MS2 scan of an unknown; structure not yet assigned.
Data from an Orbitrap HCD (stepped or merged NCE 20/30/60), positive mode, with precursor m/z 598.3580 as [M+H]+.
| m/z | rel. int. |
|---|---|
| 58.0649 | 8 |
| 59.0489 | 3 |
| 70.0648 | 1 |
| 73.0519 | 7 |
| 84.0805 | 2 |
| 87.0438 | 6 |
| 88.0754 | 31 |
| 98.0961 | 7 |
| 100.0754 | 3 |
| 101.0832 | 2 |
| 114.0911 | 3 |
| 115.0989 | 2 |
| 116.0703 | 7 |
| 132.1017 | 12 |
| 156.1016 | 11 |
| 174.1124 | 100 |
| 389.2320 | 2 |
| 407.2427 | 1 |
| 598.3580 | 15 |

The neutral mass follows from [M+H]+ as 598.3580 - 1.0073 = 597.3507 Da.
Against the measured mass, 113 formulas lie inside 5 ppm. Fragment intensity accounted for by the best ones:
C25H52FN7O4S2 +0.2 ppm, 100%
C31H51NO10 -1.0 ppm, 100%
C27H47F4N5O5 -1.0 ppm, 100%
C32H52FNO6S +1.3 ppm, 100%
C26H48N9O5P -1.5 ppm, 100%
Fragment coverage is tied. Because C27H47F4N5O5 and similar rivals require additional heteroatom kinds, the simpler C31H51NO10 is chosen (-1.0 ppm; RDBE 7).
Given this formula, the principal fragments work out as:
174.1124 C8H16NO3+, loss of C23H36O7
156.1016 C8H14NO2+, loss of C23H38O8
132.1017 C6H14NO2+, loss of C25H38O8
98.0961 C6H12N+, loss of C25H40O10
88.0754 C4H10NO+, loss of C27H42O9
73.0519 C3H7NO+, loss of C28H45O9
58.0649 C3H8N+, loss of C28H44O10
Fragments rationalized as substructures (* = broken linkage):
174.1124 *C1OC(C)C(O)C(N(C)C)C1O
132.1017 *OC(C)C(O)C(*)N(C)C
58.0649 *C(*)N(C)C
It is Mycaminosyltylonolide, C31H51NO10; SMILES string CCC1OC(=O)CC(O)C(C)C(OC2OC(C)C(O)C(N(C)C)C2O)C(CC=O)CC(C)C(=O)C=CC(C)=CC1CO.
